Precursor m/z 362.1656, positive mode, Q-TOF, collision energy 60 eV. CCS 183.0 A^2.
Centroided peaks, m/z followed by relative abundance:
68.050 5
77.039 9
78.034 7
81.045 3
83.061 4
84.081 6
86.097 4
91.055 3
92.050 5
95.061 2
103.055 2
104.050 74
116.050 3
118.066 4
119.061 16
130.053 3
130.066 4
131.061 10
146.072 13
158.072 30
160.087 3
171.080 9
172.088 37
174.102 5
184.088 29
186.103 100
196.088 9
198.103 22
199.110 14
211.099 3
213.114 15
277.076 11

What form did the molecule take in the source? [M+H]+. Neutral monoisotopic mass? 361.1572. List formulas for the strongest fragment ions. 198.103 C12H12N3+; 186.103 C11H12N3+; 184.088 C11H10N3+; 172.088 C10H10N3+; 158.072 C9H8N3+. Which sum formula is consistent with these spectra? C17H23N5O2S. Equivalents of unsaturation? 9. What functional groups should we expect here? sulfonamide, benzene ring, piperidine. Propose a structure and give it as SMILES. O=S(=O)(NC1CCc2nnc(-c3ccccc3)n2C1)N1CCCCC1.
